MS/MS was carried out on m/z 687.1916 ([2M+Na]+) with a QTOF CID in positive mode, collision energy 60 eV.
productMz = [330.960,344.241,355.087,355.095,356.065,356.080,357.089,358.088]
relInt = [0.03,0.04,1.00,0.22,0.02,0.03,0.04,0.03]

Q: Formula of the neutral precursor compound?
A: C14H18F2N2O3S
Q: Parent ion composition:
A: C28H36F4N4NaO6S2+
